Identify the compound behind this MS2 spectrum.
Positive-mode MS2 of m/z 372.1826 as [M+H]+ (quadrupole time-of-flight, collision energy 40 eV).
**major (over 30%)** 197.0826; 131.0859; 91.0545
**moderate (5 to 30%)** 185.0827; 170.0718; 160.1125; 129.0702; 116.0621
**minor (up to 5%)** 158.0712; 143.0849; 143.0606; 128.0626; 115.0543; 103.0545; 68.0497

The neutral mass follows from [M+H]+ as 372.1826 - 1.0073 = 371.1753 Da.
At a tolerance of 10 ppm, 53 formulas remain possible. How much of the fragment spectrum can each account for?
C19H22FN5O2 -1.2 ppm, 99%
C22H21N5O +1.9 ppm, 99%
C18H26FNO6 +2.4 ppm, 89%
C19H25N5OS -7.2 ppm, 99%
Candidate C22H21N5O preferred (+1.9 ppm, RDBE 15); candidates such as C19H22FN5O2 achieve the same coverage only with more heteroatom kinds.
Fragment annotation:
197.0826 C11H9N4+, loss of C11H13NO
185.0827 C10H9N4+, loss of C12H13NO
170.0718 C10H8N3+, loss of C12H14N2O
160.1125 C11H14N+, loss of C11H8N4O
131.0859 C10H11+, loss of C12H11N5O
129.0702 C10H9+, loss of C12H13N5O
116.0621 C9H8+, loss of C13H14N5O
91.0545 C7H7+, loss of C15H15N5O; benzyl/tropylium
Structural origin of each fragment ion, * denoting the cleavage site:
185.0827 *Nc1c(C#N)cnn1-c1ccccc1
170.0718 *c1c(C#N)cnn1-c1ccccc1
160.1125 *CN1CCC1Cc1ccccc1
131.0859 *CCC(*)Cc1ccccc1
Taken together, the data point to N#Cc1cnn(-c2ccccc2)c1NC(=O)CN1CCC1Cc1ccccc1 (C22H21N5O).
